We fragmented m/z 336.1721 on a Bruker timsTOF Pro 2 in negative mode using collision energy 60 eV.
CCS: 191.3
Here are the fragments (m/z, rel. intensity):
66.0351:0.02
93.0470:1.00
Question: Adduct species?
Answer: [M-H]-
Question: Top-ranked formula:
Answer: C20H23N3O2
Question: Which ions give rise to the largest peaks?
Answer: 93.0470 C5H5N2-
Question: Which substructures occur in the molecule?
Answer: amide, benzene ring, pyridine, piperidine
Question: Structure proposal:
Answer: Cc1cccc(C(=O)N2CCC(C(=O)Nc3cccnc3)CC2)c1C
Question: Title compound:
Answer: 1-(2,3-dimethylbenzoyl)-N-(pyridin-3-yl)piperidine-4-carboxamide
